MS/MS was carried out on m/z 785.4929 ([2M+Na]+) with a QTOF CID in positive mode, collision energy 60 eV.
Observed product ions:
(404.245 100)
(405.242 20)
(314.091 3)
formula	C22H31N5O
precursor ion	C44H62N10NaO2+
rdbe	10
